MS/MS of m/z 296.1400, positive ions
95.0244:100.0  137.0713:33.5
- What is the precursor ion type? [M+H-NH3]+
- Which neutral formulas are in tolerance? C14H29FO2S2 (-0.1 ppm), C17H20N4O2 (+2.1 ppm), C17H28OS2 (+3.6 ppm), C15H19F3N4 (+9.9 ppm); 32 CHNOPSFCl formulas within 10 ppm
- Chemical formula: C17H20N4O2
- Can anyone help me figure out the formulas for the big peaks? 137.0713 C7H9N2O+; 95.0244 C4H3N2O+
- Structure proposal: c1nn(C(C)C)cc1C(=O)N1Cc2ccccc2CC1C(N)=O
- Which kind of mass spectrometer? Bruker timsTOF Pro 2
- CE: 40 eV
- CCS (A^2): 171.0
